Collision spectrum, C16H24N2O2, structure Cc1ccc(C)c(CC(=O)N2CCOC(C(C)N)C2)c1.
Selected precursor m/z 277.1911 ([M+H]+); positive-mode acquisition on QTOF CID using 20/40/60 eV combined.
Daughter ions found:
119.0860:100[C9H11+] 277.1917:69[C16H25N2O2+] 114.0917:46[C6H12NO+] 91.0545:22[C7H7+] 202.1232:17[C13H16NO+] 131.1186:15[C6H15N2O+] 260.1651:11[C16H22NO2+] 190.1232:9[C12H16NO+]
